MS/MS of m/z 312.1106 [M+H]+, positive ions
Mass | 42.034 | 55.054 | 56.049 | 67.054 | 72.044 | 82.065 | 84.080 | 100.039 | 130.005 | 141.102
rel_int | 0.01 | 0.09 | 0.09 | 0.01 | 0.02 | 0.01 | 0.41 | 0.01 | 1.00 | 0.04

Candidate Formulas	C12H14FN5O4 (+1.1 ppm), C14H18ClN3O3 (-1.1 ppm), C10H19FN3O5P (-4.2 ppm), C11H19ClFN3O4 (-4.8 ppm); 19 CHNOPSFCl formulas within 5 ppm
Formula	C14H18ClN3O3
Fragments	141.102 C7H13N2O+, 130.005 C5H5ClNO+, 84.080 C5H10N+, 56.049 C3H6N+, 55.054 C4H7+
Smiles	CC(=O)NCC(=O)N1CCC(Oc2ccncc2Cl)CC1
Instrument	Orbitrap ID-X
Collision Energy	60% (normalized)
